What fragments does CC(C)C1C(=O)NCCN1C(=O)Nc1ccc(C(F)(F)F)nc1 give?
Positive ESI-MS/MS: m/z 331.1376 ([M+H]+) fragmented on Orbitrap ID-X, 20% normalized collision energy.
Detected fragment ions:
115.1229 / 100 [C6H15N2+]
189.0271 / 30 [C7H4F3N2O+]
331.1375 / 25 [C14H18F3N4O2+]
169.0972 / 24 [C8H13N2O2+]
303.1429 / 23 [C13H18F3N4O+]
143.1179 / 20 [C7H15N2O+]
141.1022 / 11 [C7H13N2O+]
232.0695 / 7 [C9H9F3N3O+]
72.0807 / 5 [C4H10N+]
87.0552 / 4 [C3H7N2O+]
98.0964 / 4 [C6H12N+]
83.0490 / 3 [C5H7O+]
